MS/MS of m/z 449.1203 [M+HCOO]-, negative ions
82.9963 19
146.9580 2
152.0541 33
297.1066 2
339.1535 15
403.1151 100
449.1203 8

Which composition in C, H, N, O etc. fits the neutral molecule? C20H24N2O3S2
Fragment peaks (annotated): 403.1151 C20H23N2O3S2-; 339.1535 C20H23N2OS-; 152.0541 C8H10NS-; 82.9963 C4H3S-
RDBE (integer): 10
SMILES: Cc1ccccc1C1(CNC(=O)NC2CC(C)S(=O)(=O)c3sccc32)CC1
Instrument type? Bruker timsTOF Pro 2
Which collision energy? 20/40/60 eV combined
CCS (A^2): 204.4
